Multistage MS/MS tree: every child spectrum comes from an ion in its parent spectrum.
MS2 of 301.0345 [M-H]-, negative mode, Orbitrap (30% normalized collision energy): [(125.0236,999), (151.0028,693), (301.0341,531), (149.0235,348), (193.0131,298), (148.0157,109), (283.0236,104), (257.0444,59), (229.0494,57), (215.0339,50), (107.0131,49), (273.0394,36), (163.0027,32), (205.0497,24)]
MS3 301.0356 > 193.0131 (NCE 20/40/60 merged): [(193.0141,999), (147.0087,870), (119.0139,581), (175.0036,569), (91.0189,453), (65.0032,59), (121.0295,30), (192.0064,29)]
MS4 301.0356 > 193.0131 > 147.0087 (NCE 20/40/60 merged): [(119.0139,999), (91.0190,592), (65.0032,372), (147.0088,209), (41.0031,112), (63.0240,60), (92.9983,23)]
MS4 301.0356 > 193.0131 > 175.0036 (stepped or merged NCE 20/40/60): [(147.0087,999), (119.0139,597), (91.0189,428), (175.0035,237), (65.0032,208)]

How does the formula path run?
C15H9O7- -(C6H4O2)-> C9H5O5- -(CH2O2)-> C8H3O3-
C15H9O7- -(C6H4O2)-> C9H5O5- -(H2O)-> C9H3O4-
FORMULA	C15H10O7
SMILES	O=c1c(O)c(-c2c(O)cccc2O)oc2cc(O)cc(O)c12
NAME	Viscidulin I
